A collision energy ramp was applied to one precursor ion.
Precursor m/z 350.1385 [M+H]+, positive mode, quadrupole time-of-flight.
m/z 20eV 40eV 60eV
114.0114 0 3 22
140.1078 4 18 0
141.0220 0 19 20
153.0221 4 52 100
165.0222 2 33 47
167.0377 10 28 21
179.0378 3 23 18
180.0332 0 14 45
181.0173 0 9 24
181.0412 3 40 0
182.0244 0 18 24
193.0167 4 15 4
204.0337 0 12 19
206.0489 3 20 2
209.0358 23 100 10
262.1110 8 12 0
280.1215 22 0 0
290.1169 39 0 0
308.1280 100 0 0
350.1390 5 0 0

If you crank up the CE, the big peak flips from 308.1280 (C14H19ClN5O+) to 153.0221 (C7H6ClN2+).
Q: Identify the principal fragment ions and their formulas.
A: 308.1280 C14H19ClN5O+; 290.1169 C14H17ClN5+; 193.0167 C9H6ClN2O+; 181.0173 C8H6ClN2O+; 167.0377 C8H8ClN2+; 165.0222 C8H6ClN2+; 153.0221 C7H6ClN2+; 141.0220 C6H6ClN2+
Q: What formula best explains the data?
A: C16H20ClN5O2
Q: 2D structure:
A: CC(=O)Nc1ccc(Cl)cc1NC(=O)c1cn(CCC(C)C)nn1
